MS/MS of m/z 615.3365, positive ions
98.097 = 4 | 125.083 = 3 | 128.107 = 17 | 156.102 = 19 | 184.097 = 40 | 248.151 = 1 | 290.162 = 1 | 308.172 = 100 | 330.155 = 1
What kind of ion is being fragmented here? [2M+H]+. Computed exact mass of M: 307.1644. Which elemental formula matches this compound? C14H21N5O3. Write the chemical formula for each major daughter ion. 308.172 C14H22N5O3+; 184.097 C9H14NO3+; 156.102 C8H14NO2+. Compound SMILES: COC1CCCCN(CC(=O)N2CCn3cnnc3C2)C1=O. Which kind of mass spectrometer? Bruker timsTOF Pro 2. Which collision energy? 20/40/60 eV combined. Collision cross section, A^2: 233.4.
